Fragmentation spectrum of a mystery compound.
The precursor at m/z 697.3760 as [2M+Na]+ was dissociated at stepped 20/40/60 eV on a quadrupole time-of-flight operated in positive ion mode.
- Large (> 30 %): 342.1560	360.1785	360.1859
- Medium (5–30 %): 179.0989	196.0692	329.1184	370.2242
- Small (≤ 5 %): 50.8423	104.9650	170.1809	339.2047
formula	C18H28ClN3O
smiles	CC(C)CN1CCC(NC(=O)NC(C)c2ccccc2Cl)CC1
